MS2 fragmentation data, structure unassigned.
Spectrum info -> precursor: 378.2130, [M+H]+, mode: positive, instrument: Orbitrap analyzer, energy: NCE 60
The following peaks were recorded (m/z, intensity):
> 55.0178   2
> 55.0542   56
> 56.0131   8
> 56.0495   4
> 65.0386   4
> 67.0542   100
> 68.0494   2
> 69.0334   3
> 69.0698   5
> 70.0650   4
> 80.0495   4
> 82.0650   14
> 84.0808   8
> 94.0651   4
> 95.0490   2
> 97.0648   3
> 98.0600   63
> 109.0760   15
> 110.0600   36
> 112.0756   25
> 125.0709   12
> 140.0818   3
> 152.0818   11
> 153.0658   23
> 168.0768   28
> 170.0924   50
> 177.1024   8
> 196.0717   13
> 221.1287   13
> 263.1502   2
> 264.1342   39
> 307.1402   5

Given [M+H]+, one obtains M = 378.2130 - 1.0073 = 377.2057 Da.
Mass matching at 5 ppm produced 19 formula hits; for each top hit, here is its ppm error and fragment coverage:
C13H28ClN9O2 +0.7 ppm, 96%
C12H28N9O3P +1.2 ppm, 100%
C18H27N5O4 -1.5 ppm, 100%
Fragment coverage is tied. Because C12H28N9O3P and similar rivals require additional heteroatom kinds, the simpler C18H27N5O4 is chosen (-1.5 ppm; RDBE 8).
Candidate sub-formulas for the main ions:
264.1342 C13H18N3O3+, loss of C5H10N2O
170.0924 C7H12N3O2+, loss of C11H16N2O2
168.0768 C7H10N3O2+, loss of C11H18N2O2
110.0600 C6H8NO+, loss of C12H20N4O3
98.0600 C5H8NO+, loss of C13H20N4O3
67.0542 C5H7+, loss of C13H21N5O4
55.0542 C4H7+, loss of C14H21N5O4
Fragments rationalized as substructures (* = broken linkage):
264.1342 *CCC(CC*)C(=O)N1CCC(c2n[nH]c(=O)o2)CC1
170.0924 *N1CCC(c2n[nH]c(=O)o2)CC1
168.0768 *N1CCC(c2n[nH]c(=O)o2)CC1
98.0600 *C(=O)N1CCCC1
Best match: O=C(C1CCN(C(=O)N2CCCC2)CC1)N1CCC(c2n[nH]c(=O)o2)CC1 [C18H27N5O4]
